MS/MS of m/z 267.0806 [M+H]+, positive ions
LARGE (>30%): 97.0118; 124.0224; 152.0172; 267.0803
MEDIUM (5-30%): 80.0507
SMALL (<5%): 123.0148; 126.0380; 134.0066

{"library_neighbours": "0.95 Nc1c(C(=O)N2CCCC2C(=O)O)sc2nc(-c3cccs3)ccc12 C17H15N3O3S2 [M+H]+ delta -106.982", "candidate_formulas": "C10H8F2N6O (+2.1 ppm), C12H14N2O3S (+3.0 ppm), C11H16ClFO4 (+4.5 ppm), C9H13ClF2N4O (-4.8 ppm), C8H14N2O8 (-6.4 ppm); 33 CHNOPSFCl formulas within 10 ppm", "formula": "C12H14N2O3S", "fragments": "152.0172 C7H6NOS+, 124.0224 C6H6NS+, 80.0507 C5H6N+", "smiles": "O=C(O)CN(C(=O)c1scnc1C1CC1)C1CC1", "instrument": "Bruker timsTOF Pro 2", "collision_energy": "stepped 20/40/60 eV", "ccs": "157.3"}
